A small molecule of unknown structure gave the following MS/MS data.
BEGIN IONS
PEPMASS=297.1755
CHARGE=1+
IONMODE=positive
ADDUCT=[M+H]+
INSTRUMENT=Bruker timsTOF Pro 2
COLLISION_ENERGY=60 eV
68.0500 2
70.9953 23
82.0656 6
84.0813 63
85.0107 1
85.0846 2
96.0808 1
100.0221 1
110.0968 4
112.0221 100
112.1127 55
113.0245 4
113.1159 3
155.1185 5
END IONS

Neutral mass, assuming [M+H]+: 297.1755 - 1.0073 = 296.1682 Da.
How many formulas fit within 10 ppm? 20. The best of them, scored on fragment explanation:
C11H25FN4O2S 0.0 ppm, 60%
C12H29N2O2PS -1.7 ppm, 60%
C14H24N4OS +3.9 ppm, 97%
C11H22F2N4O3 +7.5 ppm, 51%
We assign C14H24N4OS, which fits the MS/MS peaks best (+3.9 ppm; RDBE = 5).
Peak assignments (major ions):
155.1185 C8H15N2O+, loss of C6H10N2S
112.1127 C7H14N+, loss of C7H11N3OS
112.0221 C5H6NS+, loss of C9H19N3O
110.0968 C7H12N+, loss of C7H13N3OS
84.0813 C5H10N+, loss of C9H15N3OS; tetrahydropyridinium (piperidine type)
82.0656 C5H8N+, loss of C9H17N3OS
Pieces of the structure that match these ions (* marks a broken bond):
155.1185 *C(=O)NC1CCCN(CC)C1
112.1127 *C1CCCN(CC)C1
112.0221 *Cc1cnc(C)s1
110.0968 *C1CCCN(CC)C1
We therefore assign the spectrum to c1nc(C)sc1CN(C)C(=O)NC1CCCN(CC)C1, a compound of formula C14H24N4OS.
